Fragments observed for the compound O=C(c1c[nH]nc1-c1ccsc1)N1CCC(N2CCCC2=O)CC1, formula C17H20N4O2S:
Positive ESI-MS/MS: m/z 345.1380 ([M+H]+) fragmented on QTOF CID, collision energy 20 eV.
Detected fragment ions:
+++ (above 30% of base peak): 169.134 [C9H17N2O+] 177.012 [C8H5N2OS+] 345.139 [C17H21N4O2S+]. ++ (5-30%): 195.114 [C10H15N2O2+].
